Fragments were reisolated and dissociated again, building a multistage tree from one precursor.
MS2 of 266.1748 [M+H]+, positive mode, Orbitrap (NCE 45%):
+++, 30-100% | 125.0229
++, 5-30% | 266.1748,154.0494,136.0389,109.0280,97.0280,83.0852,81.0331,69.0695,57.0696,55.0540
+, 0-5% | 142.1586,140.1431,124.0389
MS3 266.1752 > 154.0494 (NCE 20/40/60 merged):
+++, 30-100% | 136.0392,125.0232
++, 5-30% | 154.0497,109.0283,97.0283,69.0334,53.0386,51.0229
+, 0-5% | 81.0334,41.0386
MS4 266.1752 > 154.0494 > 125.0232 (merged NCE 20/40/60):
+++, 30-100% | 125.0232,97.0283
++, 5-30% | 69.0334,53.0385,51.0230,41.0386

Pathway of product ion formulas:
C15H24NO3+ -(C8H16)-> C7H8NO3+ -(CH3N)-> C6H5O3+
- What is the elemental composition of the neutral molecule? C15H23NO3
- Best-matching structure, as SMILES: CC(C)(C)CC1CCCN1Cc1ccoc1C(=O)O
